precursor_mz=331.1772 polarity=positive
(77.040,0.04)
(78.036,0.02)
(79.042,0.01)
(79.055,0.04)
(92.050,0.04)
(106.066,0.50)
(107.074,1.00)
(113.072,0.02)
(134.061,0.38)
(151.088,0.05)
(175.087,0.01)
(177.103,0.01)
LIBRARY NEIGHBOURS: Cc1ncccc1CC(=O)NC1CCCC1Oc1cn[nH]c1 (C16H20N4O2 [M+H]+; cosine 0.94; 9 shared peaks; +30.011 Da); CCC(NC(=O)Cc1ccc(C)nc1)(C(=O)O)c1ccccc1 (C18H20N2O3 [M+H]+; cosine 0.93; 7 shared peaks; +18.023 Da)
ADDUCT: [M+H]+
FORMULA: C17H22N4O3
FRAGMENTS: 151.088 C8H11N2O+; 134.061 C8H8NO+; 107.074 C7H9N+; 106.066 C7H8N+; 92.050 C6H6N+
GROUPS: amide; pyridine; pyrazole
SMILES: CCn1cc(OC2COCC2NC(=O)Cc2cccnc2C)cn1
NAME: N-[(3S,4S)-4-[(1-ethyl-1H-pyrazol-4-yl)oxy]oxolan-3-yl]-2-(2-methylpyridin-3-yl)acetamide
INSTRUMENT: Bruker timsTOF Pro 2
COLLISION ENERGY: 60 eV
CCS: 177.9
